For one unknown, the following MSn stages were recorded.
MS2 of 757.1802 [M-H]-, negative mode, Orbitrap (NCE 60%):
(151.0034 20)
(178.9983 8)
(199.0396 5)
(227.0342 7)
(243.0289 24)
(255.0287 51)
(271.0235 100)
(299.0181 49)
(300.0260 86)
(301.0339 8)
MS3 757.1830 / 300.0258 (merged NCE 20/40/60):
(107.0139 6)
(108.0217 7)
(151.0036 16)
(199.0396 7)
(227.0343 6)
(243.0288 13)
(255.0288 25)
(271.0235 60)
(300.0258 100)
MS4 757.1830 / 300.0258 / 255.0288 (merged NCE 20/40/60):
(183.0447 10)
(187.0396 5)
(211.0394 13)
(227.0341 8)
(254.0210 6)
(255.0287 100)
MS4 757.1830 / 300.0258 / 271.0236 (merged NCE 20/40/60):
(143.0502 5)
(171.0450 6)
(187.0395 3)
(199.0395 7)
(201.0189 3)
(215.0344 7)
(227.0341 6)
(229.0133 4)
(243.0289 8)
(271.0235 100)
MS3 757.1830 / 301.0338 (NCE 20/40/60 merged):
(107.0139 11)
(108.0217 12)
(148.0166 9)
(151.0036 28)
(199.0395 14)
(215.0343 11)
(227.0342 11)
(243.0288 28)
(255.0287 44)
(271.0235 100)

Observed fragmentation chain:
C32H37O21-, minus C17H29O14 gives C15H8O7-, minus CHO2 gives C14H7O5-
C32H37O21-, minus C17H29O14 gives C15H8O7-, minus CHO gives C14H7O6-
C32H37O21-, minus C17H28O14 gives C15H9O7-
Q: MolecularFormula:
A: C32H38O21
Q: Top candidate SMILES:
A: O=c1c(OC2OC(CO)C(O)C(OC3OC(CO)C(O)C(O)C3OC3OCC(O)C(O)C3O)C2O)c(-c2ccc(O)c(O)c2)oc2cc(O)cc(O)c12
